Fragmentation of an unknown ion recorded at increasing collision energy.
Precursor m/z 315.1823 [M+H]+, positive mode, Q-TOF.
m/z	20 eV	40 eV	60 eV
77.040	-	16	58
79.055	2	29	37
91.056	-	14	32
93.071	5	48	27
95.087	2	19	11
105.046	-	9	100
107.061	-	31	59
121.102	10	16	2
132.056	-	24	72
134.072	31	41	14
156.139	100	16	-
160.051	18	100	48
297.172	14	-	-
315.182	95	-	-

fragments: 297.172 C17H21N4O+; 160.051 C8H6N3O+; 156.139 C9H18NO+; 134.072 C7H8N3+; 132.056 C7H6N3+; 121.102 C9H13+; 107.061 C6H7N2+; 95.087 C7H11+
formula: C17H22N4O2
smiles: O=C(NCC1CCCC2(CCC2)O1)Nc1cnn2ccccc12
name: 3-({5-oxaspiro[3.5]nonan-6-yl}methyl)-1-{pyrazolo[1,5-a]pyridin-3-yl}urea
